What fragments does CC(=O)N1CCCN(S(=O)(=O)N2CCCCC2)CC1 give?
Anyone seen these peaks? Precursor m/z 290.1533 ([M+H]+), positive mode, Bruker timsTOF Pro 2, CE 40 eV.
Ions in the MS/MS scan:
MZ  intensity %
70.065  3
82.065  4
83.073  3
84.081  18
86.097  52
97.077  2
98.084  11
99.092  18
148.043  3
163.054  100
165.050  6
